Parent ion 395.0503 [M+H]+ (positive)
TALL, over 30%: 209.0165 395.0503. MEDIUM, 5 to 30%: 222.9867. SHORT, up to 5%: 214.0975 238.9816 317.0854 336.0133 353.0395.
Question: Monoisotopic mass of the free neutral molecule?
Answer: 394.0429
Question: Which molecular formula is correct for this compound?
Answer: C19H15BrN4O
Question: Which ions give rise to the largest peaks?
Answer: 336.0133 C17H11BrN3+, 222.9867 C9H8BrN2+
Question: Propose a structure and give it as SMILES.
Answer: c1(Br)ccc(C2=NN(C(C)=O)C(c3ccc4nccnc4c3)C2)cc1
Question: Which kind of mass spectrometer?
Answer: Orbitrap ID-X
Question: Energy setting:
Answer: 20% (normalized)
